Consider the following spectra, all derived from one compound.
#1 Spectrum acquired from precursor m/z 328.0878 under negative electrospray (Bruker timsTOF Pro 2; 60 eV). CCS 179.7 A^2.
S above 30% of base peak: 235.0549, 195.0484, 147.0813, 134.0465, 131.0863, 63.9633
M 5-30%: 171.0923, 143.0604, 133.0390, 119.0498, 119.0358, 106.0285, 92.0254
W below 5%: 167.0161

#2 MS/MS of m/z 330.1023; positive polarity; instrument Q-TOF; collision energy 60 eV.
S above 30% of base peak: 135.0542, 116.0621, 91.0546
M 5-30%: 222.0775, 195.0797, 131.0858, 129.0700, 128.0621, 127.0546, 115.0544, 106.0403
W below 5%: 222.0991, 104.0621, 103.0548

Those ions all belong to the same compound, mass 329.0951 from 328.0878 as [M-H]-, 329.0950 from 330.1023 as [M+H]+.
Which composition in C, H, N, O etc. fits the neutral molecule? C15H15N5O2S. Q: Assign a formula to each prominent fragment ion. from the [M+H]+ precursor, 131.0858 C10H11+; 129.0700 C10H9+; 116.0621 C9H8+; 115.0544 C9H7+; 91.0546 C7H7+. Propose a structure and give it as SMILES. O=S(=O)(Nc1nc2cnccn2n1)c1ccc2c(c1)CCCC2.
